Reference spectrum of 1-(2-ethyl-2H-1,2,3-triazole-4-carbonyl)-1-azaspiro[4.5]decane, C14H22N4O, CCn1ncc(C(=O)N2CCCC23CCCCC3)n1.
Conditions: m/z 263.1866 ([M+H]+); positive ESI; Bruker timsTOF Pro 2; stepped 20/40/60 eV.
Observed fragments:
{79.0544, 5} {81.0701, 19} {96.0195, 21} {123.1173, 7} {124.0511, 60} {141.0778, 11}
{153.0781, 21} {263.1874, 100}
CCS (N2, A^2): 161.7
